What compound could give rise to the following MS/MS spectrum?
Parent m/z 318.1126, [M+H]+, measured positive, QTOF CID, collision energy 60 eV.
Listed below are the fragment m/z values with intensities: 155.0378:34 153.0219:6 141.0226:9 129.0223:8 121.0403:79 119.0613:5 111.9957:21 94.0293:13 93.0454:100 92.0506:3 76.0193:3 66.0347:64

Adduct [M+H]+ -> M = 318.1126 - 1.0073 = 317.1053 Da
52 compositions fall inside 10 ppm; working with C15H16ClN5O (+3.1 ppm; RDBE 10).
Which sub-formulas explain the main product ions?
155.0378 C7H8ClN2+, loss of C8H9N3O
121.0403 C6H5N2O+, loss of C9H12ClN3
111.9957 C5H3ClN+, loss of C10H14N4O
93.0454 C5H5N2+, loss of C10H12ClN3O
66.0347 C4H4N+, loss of C11H13ClN4O
Cleavage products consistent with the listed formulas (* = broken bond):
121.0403 *C(=O)c1cncnc1C
111.9957 *c1ccc(Cl)cn1
93.0454 *c1cncnc1C
Verdict: 5-[4-(5-chloropyridin-2-yl)piperazine-1-carbonyl]-4-methylpyrimidine, formula C15H16ClN5O, SMILES Cc1ncncc1C(=O)N1CCN(c2ccc(Cl)cn2)CC1.
